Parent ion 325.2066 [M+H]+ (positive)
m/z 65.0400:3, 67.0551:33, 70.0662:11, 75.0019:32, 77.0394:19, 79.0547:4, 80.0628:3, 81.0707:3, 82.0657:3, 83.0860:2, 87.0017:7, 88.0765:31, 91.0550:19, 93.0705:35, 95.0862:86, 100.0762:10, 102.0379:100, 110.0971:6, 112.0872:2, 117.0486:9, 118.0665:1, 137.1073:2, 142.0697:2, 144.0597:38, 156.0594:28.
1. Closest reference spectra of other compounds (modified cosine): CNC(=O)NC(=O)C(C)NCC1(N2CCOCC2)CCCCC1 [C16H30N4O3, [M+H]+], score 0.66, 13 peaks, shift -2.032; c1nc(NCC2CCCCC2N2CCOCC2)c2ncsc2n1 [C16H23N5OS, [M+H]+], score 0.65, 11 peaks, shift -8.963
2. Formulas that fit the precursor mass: C11H23F3N8 (-1.4 ppm), C16H28N4OS (+2.9 ppm), C18H26F2N2O (-6.2 ppm), C15H32O5S (+7.0 ppm); 22 CHNOPSFCl formulas within 10 ppm
3. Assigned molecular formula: C16H28N4OS
4. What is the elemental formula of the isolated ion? C16H29N4OS+
5. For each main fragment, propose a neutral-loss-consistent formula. 156.0594 C6H10N3S+; 144.0597 C5H10N3S+; 95.0862 C7H11+; 93.0705 C7H9+; 91.0550 C7H7+; 88.0765 C4H10NO+; 77.0394 C6H5+; 67.0551 C5H7+
6. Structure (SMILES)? n1sc(NCC2(N3CCOCC3)CCCCC2)nc1C(C)C
7. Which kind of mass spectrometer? Bruker timsTOF Pro 2
8. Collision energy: 60 eV
